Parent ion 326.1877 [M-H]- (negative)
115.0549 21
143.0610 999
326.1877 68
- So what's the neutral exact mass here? 327.1947
- Neutral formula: C19H25N3O2
- Deduced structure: CC(C)CC1CC(NC(=O)c2cn[nH]c2-c2ccccc2)CCO1
- Instrument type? Orbitrap ID-X
- CE: NCE 45%
